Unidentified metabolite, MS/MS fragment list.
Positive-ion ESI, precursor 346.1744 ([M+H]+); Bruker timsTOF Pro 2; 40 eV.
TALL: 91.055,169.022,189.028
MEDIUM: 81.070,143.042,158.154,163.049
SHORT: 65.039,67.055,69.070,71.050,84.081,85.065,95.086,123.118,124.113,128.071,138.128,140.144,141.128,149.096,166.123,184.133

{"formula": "C16H22F3N3O2", "smiles": "CC(C)CC1(CO)CCCN1C(=O)Nc1ccc(C(F)(F)F)nc1"}
